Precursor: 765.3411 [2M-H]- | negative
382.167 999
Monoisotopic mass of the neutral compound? 383.1733
Q: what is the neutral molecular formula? C22H25NO5
PRECURSOR_FORMULA: C44H49N2O10-
Which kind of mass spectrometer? Bruker timsTOF Pro 2
Energy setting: 20 eV
CCS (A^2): 288.0
